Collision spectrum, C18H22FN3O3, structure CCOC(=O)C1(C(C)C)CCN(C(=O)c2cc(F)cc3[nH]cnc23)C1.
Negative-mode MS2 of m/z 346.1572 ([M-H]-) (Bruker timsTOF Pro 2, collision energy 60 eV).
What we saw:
mass:
115.030,133.020,134.028,135.036,160.032,178.042,190.041
norm. int.:
77,26,425,999,25,37,26
annotation:
C7H3N2-,C7H2FN2-,-,C7H4FN2-,C8H3FN3-,C8H5FN3O-,-
